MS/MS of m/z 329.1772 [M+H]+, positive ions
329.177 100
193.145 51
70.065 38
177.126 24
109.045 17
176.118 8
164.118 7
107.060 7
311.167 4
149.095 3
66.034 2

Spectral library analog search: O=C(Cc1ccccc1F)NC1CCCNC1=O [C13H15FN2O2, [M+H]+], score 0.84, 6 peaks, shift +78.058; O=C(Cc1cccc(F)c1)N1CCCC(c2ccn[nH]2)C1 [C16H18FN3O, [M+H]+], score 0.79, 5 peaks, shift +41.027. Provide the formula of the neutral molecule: C18H21FN4O. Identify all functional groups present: amide, benzene ring, pyrrolidine, pyrimidine, aryl fluoride. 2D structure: Cc1cc(N2CCCC2)nc(CNC(=O)Cc2ccc(F)cc2)n1. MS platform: Orbitrap ID-X. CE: NCE 20/45/60 merged.
